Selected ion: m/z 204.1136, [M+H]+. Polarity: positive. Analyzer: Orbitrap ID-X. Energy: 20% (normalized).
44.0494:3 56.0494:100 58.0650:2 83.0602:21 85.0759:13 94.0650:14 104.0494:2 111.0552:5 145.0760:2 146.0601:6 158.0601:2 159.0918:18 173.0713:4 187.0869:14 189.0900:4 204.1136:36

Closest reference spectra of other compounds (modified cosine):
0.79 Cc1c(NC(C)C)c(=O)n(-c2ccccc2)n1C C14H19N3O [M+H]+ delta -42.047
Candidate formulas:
C11H13N3O (+2.3 ppm), C8H14FN3O2 (-3.4 ppm)
Chemical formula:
C11H13N3O
Assigned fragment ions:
189.0900 C10H11N3O+, 187.0869 C11H11N2O+, 173.0713 C10H9N2O+, 159.0918 C10H11N2+, 111.0552 C5H7N2O+, 85.0759 C4H9N2+, 83.0602 C4H7N2+
Molecular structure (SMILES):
Cc1c(N)c(=O)n(-c2ccccc2)n1C
State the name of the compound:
4-Aminoantipyrine
